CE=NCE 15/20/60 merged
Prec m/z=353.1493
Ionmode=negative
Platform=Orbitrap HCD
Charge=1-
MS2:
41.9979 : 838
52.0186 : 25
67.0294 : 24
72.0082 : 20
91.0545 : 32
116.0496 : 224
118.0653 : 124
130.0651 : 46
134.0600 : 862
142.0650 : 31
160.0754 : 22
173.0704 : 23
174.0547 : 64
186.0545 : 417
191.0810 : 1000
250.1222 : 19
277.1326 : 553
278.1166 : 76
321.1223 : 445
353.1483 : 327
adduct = [M-H]-
diagnostic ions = 41.9979 = cyanate
formula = C20H22N2O4
rdbe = 11
smiles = COC(=O)C(Cc1ccccc1)NC(=O)CNC(=O)c1ccc(C)cc1
